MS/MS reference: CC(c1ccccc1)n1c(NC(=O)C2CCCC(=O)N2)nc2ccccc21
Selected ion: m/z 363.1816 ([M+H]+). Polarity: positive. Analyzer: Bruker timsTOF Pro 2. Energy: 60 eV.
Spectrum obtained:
intense, > 30 %: m/z 105.0702, 134.0719
moderate, 5–30 %: m/z 77.0386, 79.0542, 98.0602, 103.0544, 160.0879
faint, ≤ 5 %: m/z 70.0651, 92.0494, 160.0513, 172.0876
